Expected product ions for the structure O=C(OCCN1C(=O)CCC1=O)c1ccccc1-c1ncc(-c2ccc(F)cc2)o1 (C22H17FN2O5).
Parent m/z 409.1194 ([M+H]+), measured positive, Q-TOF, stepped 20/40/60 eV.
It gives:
m/z, Int.
76.031, 2
77.039, 3
98.060, 6
104.026, 19
105.034, 13
126.056, 42
183.061, 3
211.056, 3
239.052, 4
266.062, 100
409.120, 13
